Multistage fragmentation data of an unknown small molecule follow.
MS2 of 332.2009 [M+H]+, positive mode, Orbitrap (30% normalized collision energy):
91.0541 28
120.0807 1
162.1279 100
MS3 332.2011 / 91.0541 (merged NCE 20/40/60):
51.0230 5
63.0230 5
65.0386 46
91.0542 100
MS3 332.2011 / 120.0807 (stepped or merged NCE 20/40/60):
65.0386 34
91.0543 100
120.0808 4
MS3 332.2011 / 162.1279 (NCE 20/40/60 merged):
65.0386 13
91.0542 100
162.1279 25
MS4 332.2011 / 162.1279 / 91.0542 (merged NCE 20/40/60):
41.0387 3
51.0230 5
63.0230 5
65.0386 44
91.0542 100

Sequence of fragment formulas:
C23H26NO+, minus C16H19NO gives C7H7+
C23H26NO+, minus C15H16O gives C8H10N+
C23H26NO+, minus C12H10O gives C11H16N+, minus C4H9N gives C7H7+
Elemental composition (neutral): C23H25NO. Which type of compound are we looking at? Benzenoids / Naphthalenes. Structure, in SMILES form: CC(C)N(CCC(=O)c1ccc2ccccc2c1)Cc1ccccc1.
